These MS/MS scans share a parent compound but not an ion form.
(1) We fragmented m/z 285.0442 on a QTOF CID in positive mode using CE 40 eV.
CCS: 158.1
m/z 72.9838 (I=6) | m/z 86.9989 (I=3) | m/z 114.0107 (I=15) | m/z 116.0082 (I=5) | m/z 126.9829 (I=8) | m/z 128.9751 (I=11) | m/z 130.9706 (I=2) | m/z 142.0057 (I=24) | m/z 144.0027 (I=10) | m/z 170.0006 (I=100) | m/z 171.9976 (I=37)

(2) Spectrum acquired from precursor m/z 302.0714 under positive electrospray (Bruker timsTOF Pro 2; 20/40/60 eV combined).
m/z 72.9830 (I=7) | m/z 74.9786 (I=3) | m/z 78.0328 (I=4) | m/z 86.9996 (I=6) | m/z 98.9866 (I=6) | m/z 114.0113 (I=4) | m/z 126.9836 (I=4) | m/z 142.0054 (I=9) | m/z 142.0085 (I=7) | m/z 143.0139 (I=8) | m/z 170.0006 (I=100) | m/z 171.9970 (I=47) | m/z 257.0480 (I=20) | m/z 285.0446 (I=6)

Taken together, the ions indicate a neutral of 301.0635 from 285.0442 as [M+H-NH3]+, 301.0641 from 302.0714 as [M+H]+.
formula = C12H13ClFN3O3
fragments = from the [M+H]+ precursor, 285.0446 C12H11ClFN2O3+; 257.0480 C11H11ClFN2O2+; 170.0006 C7H5ClNO2+; 142.0054 C6H5ClNO+; 78.0328 C5H4N+
smiles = COc1ncc(C(=O)N2CC(F)CC2C(N)=O)cc1Cl
